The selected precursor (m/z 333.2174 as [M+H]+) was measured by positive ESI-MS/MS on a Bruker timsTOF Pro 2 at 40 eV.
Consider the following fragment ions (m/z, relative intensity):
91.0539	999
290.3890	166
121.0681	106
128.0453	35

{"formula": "C19H28N2O3", "fragments": "91.0539 C7H7+", "rdbe": "7", "smiles": "CN1CCOC(CNC(=O)C2CCC(O)CC2)C1c1ccccc1"}
